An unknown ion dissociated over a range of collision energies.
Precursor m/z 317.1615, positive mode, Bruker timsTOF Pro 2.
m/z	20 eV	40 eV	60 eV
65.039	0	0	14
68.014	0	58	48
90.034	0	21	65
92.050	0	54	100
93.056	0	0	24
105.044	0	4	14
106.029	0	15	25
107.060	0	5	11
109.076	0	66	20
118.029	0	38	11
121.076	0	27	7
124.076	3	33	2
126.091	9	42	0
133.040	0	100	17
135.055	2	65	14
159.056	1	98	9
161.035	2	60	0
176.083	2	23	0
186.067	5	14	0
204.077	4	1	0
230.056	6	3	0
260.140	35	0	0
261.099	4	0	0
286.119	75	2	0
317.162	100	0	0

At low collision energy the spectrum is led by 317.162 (C16H21N4O3+); at high energy, 92.050 (C6H6N+) takes over.
- Ionized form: [M+H]+
- What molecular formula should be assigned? C16H20N4O3
- Propose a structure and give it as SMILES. c1(NC(=O)NC)cccc(NC(=O)c2cc(C(C)CC)no2)c1
